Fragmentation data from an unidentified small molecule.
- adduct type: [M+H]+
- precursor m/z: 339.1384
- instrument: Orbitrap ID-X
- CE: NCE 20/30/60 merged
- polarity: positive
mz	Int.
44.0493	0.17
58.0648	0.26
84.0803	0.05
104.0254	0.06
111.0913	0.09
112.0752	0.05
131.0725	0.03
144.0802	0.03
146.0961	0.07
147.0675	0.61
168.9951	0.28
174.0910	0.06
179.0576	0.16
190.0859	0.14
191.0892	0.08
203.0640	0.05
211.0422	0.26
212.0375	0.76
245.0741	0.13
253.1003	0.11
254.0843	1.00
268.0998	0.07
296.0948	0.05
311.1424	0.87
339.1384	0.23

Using [M+H]+, the arithmetic 339.1384 - 1.0073 gives 338.1311 Da for M.
5 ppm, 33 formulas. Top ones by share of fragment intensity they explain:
C16H20ClFN4O +0.5 ppm, 86%
C9H22N8O2S2 +1.2 ppm, 79%
C14H16F2N6O2 +2.5 ppm, 87%
C16H22N2O4S +3.2 ppm, 100%
Assigning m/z 168.9951 as C7H5O3S+ works for C16H22N2O4S; the same peak has no subformula in C14H16F2N6O2.
Going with C16H22N2O4S here - most fragments fit it, +3.2 ppm off, RDBE 7.
Consistent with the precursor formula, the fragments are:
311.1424 C15H23N2O3S+, loss of carbon monoxide (CO)
254.0843 C12H16NO3S+, loss of C4H7NO
212.0375 C9H10NO3S+, loss of C7H13NO
168.9951 C7H5O3S+, loss of C9H18N2O
147.0675 C9H9NO+, loss of C7H14NO3S
Cleavage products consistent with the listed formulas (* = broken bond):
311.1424 *NCCN(C(=O)c1cccc(S(=O)(=O)C(C)C)c1)C(*)(C)C
254.0843 *CCN(*)C(=O)c1cccc(S(=O)(=O)C(C)C)c1
168.9951 *C(=O)c1cccc(S(*)(=O)=O)c1
The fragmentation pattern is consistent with CC(C)S(=O)(=O)c1cccc(C(=O)N2CCNC(=O)C2(C)C)c1, formula C16H22N2O4S.
